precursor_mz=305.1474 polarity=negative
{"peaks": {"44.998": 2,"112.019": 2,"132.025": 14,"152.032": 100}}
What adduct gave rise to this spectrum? [M-H]-
Monoisotopic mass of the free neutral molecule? 306.1544
From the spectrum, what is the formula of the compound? C17H20F2N2O
Determine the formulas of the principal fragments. 152.032 C8H4F2N-; 132.025 C8H3FN-
Notes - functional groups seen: amide; benzene ring; indole; aryl fluoride
Which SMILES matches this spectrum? CC1(C)CCC(NC(=O)c2cc3c(F)cc(F)cc3[nH]2)CC1
Instrument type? Orbitrap ID-X
CE: NCE 60%
